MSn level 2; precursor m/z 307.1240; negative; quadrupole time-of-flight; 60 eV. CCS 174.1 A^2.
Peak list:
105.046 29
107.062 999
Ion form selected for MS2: [M-H]-
Write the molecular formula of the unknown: C14H20N4O2S
Major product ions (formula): 107.062 C6H7N2-
Predicted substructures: amide; urea; thioether; pyridine
Annotation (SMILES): Cc1ccc(NC(=O)CCNC(=O)N2CCSCC2)nc1
